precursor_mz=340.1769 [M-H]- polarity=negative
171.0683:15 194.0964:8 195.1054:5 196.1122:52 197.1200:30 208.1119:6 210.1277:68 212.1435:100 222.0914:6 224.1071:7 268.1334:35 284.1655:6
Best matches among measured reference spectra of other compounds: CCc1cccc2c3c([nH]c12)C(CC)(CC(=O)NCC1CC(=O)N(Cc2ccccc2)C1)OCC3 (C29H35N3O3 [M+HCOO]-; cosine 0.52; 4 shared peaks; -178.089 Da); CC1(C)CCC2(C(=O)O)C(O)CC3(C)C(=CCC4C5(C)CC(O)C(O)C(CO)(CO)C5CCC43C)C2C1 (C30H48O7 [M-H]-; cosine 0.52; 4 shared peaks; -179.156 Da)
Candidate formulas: C15H29F2NO3S (+1.6 ppm), C14H28FNO7 (-2.4 ppm), C18H23N5O2 (-2.9 ppm), C18H28FNO2S (+5.0 ppm); 17 CHNOPSFCl formulas within 5 ppm
Elemental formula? C18H23N5O2
Formula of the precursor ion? C18H22N5O2-
Best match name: ethyl 7-(4-tert-butylphenyl)-5-methyl-4,7-dihydrotetraazolo[1,5-a]pyrimidine-6-carboxylate
Report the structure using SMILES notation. CCOC(=O)C1=C(C)Nc2nnnn2C1c1ccc(C(C)(C)C)cc1
Instrument: Orbitrap ID-X
CE: 60% (normalized)
